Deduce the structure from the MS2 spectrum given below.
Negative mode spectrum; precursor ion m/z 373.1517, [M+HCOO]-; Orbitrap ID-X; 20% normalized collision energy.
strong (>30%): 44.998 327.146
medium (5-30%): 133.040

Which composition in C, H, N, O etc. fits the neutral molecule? C17H20N4O3. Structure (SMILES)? n1cc(-c2ccco2)cn1CCNC(=O)CCc1c(C)noc1C.
